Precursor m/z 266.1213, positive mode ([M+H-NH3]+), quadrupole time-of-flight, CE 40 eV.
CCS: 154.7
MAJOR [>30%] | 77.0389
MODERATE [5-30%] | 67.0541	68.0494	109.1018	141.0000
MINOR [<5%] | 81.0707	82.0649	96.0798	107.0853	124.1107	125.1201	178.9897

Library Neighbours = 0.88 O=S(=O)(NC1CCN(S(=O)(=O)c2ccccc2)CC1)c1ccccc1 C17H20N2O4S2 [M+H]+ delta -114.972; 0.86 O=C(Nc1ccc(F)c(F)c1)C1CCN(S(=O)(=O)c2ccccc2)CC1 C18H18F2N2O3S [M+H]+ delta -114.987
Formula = C14H22N2O2S
Fragments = 141.0000 C6H5O2S+, 109.1018 C8H13+, 77.0389 C6H5+
Diagnostic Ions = 77.0389 = phenyl
Smiles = c1ccccc1S(=O)(=O)NCC1(N)CCCCCC1
